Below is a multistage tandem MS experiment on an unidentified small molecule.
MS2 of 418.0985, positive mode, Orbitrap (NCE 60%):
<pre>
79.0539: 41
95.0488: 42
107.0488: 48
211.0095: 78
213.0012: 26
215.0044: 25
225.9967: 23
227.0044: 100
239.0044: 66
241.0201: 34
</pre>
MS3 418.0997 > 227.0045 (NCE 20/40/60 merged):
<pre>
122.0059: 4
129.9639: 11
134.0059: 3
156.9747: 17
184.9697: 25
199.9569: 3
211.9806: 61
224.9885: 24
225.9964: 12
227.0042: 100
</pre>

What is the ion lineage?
C20H21ClN3O3S+ -(C11H13NO2)-> C9H8ClN2OS+
Precursor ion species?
[M+H]+
What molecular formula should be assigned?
C20H20ClN3O3S
Annotation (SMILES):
C(Oc1ccccc1)C(=O)N1CCN(c2nc3c(OC)ccc(Cl)c3s2)CC1
